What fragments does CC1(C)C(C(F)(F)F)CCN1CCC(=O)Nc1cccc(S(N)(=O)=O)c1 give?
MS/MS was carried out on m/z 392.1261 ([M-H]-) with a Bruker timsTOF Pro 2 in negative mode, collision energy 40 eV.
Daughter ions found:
107.061;0.08 171.024;1.00 225.034;0.23 282.090;0.02 296.108;0.07 352.116;0.04 372.121;0.25 392.126;0.31
Collision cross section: 195.0
